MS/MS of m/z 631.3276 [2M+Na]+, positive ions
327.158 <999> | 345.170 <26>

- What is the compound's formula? C19H20N4
- MS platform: Bruker timsTOF Pro 2
- Which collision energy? stepped 20/40 eV
- Collision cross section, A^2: 287.8
